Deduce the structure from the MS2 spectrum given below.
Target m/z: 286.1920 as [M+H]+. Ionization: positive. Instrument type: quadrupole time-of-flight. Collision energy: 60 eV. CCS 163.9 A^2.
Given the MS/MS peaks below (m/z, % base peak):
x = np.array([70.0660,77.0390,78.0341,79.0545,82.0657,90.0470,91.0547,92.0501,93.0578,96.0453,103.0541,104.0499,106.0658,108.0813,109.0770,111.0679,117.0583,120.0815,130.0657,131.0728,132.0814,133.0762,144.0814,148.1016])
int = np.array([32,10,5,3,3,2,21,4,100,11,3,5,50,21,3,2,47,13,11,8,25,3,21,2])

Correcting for [M+H]+, the parent compound comes out at 286.1920 - 1.0073 = 285.1847 Da.
At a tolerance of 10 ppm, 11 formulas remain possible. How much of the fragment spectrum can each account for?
C14H24FN3O2 -1.9 ppm, 70%
C17H23N3O +2.1 ppm, 100%
C15H28NO2P -3.7 ppm, 70%
C10H20FN9 +7.6 ppm, 89%
C14H27N3OS -9.7 ppm, 70%
m/z 96.0453 fits C17H23N3O (as C5H6NO+) and rules out C10H20FN9.
Formula C17H23N3O matches the most product ion signal (+2.1 ppm, 8 rings plus double bonds).
Key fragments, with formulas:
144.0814 C10H10N+, loss of C7H14N2O
132.0814 C9H10N+, loss of C8H14N2O
120.0815 C8H10N+, loss of C9H14N2O
117.0583 C8H7N+, loss of C9H17N2O
108.0813 C7H10N+, loss of C10H14N2O
106.0658 C7H8N+, loss of C10H16N2O
93.0578 C6H7N+, loss of C11H17N2O
91.0547 C7H7+, loss of C10H17N3O
70.0660 C4H8N+, loss of C13H16N2O; pyrrolinium (proline/pyrrolidine immonium)
Candidate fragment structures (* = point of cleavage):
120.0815 *C(*)N(C)c1ccccc1
117.0583 *C(*)N(C)c1ccccc1
108.0813 *N(C)c1ccccc1
106.0658 *N(C)c1ccccc1
Final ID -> CN(c1ccccc1)C1CCN(C(=O)CC(C)(C)C#N)C1 | C17H23N3O
